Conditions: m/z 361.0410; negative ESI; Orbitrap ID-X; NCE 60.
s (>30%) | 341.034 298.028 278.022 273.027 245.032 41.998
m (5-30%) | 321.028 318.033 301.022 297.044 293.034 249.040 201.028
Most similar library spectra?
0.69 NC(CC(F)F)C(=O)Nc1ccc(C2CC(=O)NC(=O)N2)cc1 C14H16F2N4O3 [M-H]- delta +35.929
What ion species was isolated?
[M-H]-
What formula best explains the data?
C15H8F6N2O2
What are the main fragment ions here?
341.034 C15H6F5N2O2-; 321.028 C15H5F4N2O2-; 301.022 C15H4F3N2O2-; 297.044 C14H6F5N2-; 293.034 C14H5F4N2O-; 273.027 C14H4F3N2O-; 245.032 C13H4F3N2-; 41.998 CNO-
Annotated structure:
O=c1[nH]c2cc(C(F)(F)F)ccc2n1-c1cc(C(F)(F)F)ccc1O
